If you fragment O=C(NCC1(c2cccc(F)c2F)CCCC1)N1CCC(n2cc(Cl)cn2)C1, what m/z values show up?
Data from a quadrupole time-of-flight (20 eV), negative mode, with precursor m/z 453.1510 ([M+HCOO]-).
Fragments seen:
strong (>30%): 407.1500 190.1040 [C12H13FN-] 100.9916 [C3H2ClN2-]
weak (<5%): 181.0814
Collision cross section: 199.4
